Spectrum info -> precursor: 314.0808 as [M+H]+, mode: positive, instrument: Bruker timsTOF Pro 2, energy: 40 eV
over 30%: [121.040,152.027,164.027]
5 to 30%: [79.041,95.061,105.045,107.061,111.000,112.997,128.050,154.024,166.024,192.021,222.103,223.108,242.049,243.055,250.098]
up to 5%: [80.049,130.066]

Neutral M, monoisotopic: 313.0730
Which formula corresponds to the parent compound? C15H12ClN5O
Molecular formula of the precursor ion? C15H13ClN5O+
Peak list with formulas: 121.040 C6H5N2O+, 111.000 C6H4Cl+, 105.045 C6H5N2+, 95.061 C5H7N2+, 80.049 C5H6N+, 79.041 C5H5N+
Resolved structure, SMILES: Cc1c(C(=O)Nc2ccncc2)nnn1-c1ccccc1Cl
